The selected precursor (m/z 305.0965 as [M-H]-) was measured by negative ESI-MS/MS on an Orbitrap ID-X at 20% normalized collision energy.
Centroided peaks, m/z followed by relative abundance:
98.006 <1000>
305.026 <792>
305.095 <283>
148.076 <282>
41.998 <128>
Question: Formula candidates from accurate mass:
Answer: C15H18N2O3S (-0.1 ppm), C14H20ClFO4 (+1.2 ppm), C23H14O (-2.2 ppm), C11H22F3O2PS (+2.5 ppm); 28 CHNOPSFCl formulas within 5 ppm
Question: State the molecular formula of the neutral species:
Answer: C15H18N2O3S
Question: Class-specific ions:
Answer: 41.998 = cyanate
Question: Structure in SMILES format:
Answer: COc1cccc(C(CNC(=O)Nc2cccs2)OC)c1
